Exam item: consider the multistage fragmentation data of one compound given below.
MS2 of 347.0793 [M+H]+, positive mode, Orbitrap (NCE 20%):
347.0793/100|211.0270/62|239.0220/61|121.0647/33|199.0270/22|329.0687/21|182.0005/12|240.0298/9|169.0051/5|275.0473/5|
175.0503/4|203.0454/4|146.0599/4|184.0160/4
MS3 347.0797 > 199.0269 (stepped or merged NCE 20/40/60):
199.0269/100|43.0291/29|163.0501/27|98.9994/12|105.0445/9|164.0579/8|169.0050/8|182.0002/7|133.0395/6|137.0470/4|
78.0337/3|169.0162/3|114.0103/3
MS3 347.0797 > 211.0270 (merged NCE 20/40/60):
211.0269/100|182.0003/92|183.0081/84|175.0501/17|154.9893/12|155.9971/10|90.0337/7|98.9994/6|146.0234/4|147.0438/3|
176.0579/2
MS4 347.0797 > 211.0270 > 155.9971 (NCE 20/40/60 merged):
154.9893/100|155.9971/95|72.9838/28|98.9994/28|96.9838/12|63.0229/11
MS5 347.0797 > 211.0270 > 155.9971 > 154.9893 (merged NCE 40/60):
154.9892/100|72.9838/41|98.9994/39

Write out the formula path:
C17H16ClN2O4+ -(C9H8O2)-> C8H8ClN2O2+
C17H16ClN2O4+ -(C8H8O2)-> C9H8ClN2O2+ -(C2H3N2)-> C7H5ClO2+ -(H)-> C7H4ClO2+
{"formula": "C17H15ClN2O4", "smiles": "Cc1ccc(OCC(=O)NN=Cc2cc3c(cc2Cl)OCO3)cc1", "name": "N'-[(6-chloro-1,3-benzodioxol-5-yl)methylene]-2-(4-methylphenoxy)acetohydrazide"}
